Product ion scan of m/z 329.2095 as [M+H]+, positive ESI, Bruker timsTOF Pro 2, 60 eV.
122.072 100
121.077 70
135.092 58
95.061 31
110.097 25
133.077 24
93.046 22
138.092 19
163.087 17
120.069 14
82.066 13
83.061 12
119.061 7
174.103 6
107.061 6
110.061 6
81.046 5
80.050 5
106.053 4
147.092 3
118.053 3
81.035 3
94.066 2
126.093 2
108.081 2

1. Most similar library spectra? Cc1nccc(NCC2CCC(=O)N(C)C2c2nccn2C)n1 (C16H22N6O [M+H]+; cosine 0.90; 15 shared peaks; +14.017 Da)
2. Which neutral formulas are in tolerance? C19H27F3O (+2.5 ppm), C17H24N6O (+3.2 ppm), C13H30ClFN4O2 (-5.8 ppm), C16H31F3OS (-7.8 ppm), C19H33ClS (+9.4 ppm); 24 CHNOPSFCl formulas within 10 ppm
3. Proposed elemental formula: C17H24N6O
4. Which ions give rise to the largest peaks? 135.092 C8H11N2+, 122.072 C6H8N3+, 121.077 C7H9N2+, 110.097 C7H12N+, 95.061 C5H7N2+
5. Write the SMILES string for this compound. CCN1C(=O)CCC(CNc2ncc(C)cn2)C1c1nccn1C
